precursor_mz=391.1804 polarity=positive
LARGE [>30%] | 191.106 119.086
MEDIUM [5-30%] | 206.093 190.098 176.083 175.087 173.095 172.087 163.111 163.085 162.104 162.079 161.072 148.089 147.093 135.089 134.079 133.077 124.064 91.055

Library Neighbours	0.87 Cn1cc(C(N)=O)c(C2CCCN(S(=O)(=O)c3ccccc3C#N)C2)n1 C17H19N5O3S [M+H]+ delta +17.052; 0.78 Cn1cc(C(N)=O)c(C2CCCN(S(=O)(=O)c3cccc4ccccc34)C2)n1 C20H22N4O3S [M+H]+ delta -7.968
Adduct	[M+H]+
Candidate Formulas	C19H26N4O3S (+1.4 ppm), C14H21F3N8O2 (-2.1 ppm), C16H32F2O4S2 (+5.4 ppm), C12H26F3N6O3P (-6.4 ppm); 104 CHNOPSFCl formulas within 10 ppm
Formula	C19H26N4O3S
Diagnostic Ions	91.055 = benzyl/tropylium
Smiles	CC(C)c1cccc(S(=O)(=O)N2CCCC(c3nn(C)cc3C(N)=O)C2)c1
Instrument	Bruker timsTOF Pro 2
Collision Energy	40 eV
Ccs	194.7
